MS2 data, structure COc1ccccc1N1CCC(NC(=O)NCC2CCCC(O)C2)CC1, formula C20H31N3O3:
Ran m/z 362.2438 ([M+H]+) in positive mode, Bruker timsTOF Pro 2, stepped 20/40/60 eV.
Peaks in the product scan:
strong (>30%): 190.1237 [C12H16NO+] 233.1296 [C13H17N2O2+] 362.2444 [C20H32N3O3+]
medium (5-30%): 121.0539 [C7H7NO+] 136.0767 [C8H10NO+] 162.0924 [C10H12NO+]
Ion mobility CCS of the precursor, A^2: 191.3
